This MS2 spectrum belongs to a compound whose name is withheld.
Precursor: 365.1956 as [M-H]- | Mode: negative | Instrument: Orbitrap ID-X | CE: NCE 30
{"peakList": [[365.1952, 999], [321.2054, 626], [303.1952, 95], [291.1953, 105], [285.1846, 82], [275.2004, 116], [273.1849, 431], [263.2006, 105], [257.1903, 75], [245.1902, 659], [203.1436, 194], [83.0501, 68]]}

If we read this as [M-H]-, the neutral should be 365.1956 + 1.0073 = 366.2029 Da.
Got 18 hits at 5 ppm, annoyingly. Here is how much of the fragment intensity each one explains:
C21H31FO2S 0.0 ppm, 92%
C13H27FN6O5 +0.5 ppm, 100%
C14H31N4O5P -0.9 ppm, 92%
C15H31ClN4O4 -1.4 ppm, 92%
C20H30O6 -3.7 ppm, 100%
Fragment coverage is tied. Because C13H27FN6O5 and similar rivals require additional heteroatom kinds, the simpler C20H30O6 is chosen (-3.7 ppm; RDBE 6).
Formulas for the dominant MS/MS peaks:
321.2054 C19H29O4-, loss of carbon dioxide (CO2)
275.2004 C18H27O2-, loss of C2H2O4
273.1849 C18H25O2-, loss of C2H4O4
245.1902 C17H25O-, loss of C3H4O5
203.1436 C14H19O-, loss of C6H10O5
Identified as challenge-230 (C20H30O6); SMILES: CC1CCC2(C)C(CC(O)C(O)C23CO3)C1(C)CCC1=CC(O)OC1=O
Caveat: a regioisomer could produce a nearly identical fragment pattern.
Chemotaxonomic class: Dihydrofurans / Furanones
